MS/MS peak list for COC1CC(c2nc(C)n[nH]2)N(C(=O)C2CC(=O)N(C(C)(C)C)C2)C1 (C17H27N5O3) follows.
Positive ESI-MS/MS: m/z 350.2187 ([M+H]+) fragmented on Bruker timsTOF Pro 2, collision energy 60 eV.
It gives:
strong (>30%): 134.0719 [C7H8N3+] 84.0558 [C3H6N3+] 156.0660 [C7H10NO3+]
medium (5-30%): 68.0496 [C4H6N+] 96.0445 [C5H6NO+] 110.0714 [C5H8N3+] 100.0758 [C5H10NO+] 74.0601 [C3H8NO+] 84.0444 [C4H6NO+] 128.0707 [C6H10NO2+] 124.0395 [C6H6NO2+] 78.0339 [C5H4N+]
